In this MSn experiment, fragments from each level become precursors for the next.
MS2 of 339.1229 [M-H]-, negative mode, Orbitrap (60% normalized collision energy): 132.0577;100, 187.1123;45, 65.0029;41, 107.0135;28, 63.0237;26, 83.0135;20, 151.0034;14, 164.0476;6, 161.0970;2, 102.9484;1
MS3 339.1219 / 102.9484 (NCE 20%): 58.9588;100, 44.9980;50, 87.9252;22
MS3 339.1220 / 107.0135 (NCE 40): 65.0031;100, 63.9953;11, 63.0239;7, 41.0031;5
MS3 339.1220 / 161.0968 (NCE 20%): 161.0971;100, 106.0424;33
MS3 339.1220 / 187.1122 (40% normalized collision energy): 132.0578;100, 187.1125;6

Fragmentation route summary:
C20H19O5-, minus C14H16O3 gives C6H3O2-
C20H19O5-, minus C9H6O4 gives C11H13O-
C20H19O5-, minus C7H4O4 gives C13H15O-
FORMULA	C20H20O5
CLASS	Flavans
SMILES	CC(C)=CCc1cc(C2CC(=O)c3c(O)cc(O)cc3O2)ccc1O
NAME	Licoflavanone
